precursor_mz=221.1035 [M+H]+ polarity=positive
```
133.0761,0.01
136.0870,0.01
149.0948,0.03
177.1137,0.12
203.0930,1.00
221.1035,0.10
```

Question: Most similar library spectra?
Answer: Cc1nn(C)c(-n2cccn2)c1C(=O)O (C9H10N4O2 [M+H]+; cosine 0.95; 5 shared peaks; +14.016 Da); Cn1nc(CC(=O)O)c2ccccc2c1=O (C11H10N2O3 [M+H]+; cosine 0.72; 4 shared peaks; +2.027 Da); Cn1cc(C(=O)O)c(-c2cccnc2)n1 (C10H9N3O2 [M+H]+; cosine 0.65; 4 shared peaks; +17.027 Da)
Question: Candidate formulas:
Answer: C10H12N4O2 (+0.9 ppm), C10H20OS2 (+3.0 ppm), C5H13ClN8 (+4.8 ppm); 4 CHNOPSFCl formulas within 5 ppm
Question: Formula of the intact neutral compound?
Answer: C10H12N4O2
Question: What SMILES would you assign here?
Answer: Cc1cnn(-c2c(C(=O)O)c(C)nn2C)c1
Question: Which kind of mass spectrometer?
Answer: Orbitrap ID-X
Question: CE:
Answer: 20% (normalized)
